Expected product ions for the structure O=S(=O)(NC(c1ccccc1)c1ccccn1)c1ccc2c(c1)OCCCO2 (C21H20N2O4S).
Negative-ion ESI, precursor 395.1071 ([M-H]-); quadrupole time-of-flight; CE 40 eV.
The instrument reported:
102.0347;10%
148.0518;5%
149.0622;65%
166.0617;12%
166.0647;4%
196.0197;11%
213.0231;100%
395.1079;31%
